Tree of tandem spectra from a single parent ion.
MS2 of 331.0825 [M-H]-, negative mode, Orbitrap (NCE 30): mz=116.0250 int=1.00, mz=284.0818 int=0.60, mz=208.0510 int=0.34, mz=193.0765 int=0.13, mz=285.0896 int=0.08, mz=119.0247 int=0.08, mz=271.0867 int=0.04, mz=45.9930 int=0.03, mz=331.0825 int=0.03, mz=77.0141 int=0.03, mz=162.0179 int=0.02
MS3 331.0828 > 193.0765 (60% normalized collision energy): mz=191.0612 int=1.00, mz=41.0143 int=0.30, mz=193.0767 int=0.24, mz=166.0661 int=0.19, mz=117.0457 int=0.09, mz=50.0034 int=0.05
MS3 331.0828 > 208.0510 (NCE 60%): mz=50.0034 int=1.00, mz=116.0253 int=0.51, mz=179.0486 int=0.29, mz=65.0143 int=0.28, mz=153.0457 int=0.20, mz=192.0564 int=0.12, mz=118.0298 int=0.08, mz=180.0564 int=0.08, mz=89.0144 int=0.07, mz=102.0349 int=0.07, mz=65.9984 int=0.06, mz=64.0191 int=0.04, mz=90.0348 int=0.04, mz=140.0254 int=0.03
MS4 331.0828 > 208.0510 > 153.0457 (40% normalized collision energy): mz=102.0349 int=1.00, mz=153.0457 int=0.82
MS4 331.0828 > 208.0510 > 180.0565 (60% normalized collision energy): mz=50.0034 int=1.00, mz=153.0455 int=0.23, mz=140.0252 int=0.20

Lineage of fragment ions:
C18H11N4O3- -(C6H5NO2)-> C12H6N3O- -(C2HNO)-> C10H5N2-
C18H11N4O3- -(C6H5NO2)-> C12H6N3O- -(CO)-> C11H6N3-
Identify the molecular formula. C18H12N4O3
Which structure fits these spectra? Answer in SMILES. O=[N+]([O-])c1ccc(Nc2ccccc2-c2ccccc2)c2nonc12
Record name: 10074-G5
